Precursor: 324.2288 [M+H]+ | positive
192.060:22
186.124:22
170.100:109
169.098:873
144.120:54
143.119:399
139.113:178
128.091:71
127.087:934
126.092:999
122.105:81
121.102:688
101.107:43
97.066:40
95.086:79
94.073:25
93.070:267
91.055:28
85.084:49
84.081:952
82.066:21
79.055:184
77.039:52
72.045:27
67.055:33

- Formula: C17H29N3O3
- Best-matching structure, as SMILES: CC(=O)N1CCC(NC(=O)NC2(CO)CC3CCC2CC3)CC1
- Which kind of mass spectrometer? Bruker timsTOF Pro 2
- Energy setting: 40 eV
- Collision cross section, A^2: 176.4
